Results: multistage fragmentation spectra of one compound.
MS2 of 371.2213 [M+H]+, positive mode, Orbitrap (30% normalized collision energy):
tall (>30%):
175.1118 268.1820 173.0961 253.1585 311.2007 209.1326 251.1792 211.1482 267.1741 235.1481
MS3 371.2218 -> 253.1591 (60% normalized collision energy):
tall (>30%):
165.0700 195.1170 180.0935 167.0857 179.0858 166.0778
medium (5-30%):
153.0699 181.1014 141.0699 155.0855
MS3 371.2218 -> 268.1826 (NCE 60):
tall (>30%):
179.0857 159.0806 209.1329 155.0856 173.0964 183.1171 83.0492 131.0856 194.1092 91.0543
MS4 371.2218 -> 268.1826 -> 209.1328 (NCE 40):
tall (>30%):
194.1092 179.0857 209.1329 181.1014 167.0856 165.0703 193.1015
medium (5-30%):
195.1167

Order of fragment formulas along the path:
C23H31O4+ -(C5H10O3)-> C18H21O+
C23H31O4+ -(C4H7O3)-> C19H24O+ -(C3H7O)-> C16H17+
Determine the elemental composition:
C23H30O4
What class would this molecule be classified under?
Lipids and lipid-like molecules > Steroids and steroid derivatives > Pregnane steroids
Any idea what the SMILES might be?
CC(=O)OC1(C(C)=O)CCC2C3C=C(C)C4=CC(=O)CCC4C3CCC21C
Compound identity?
Nomegestrol acetate
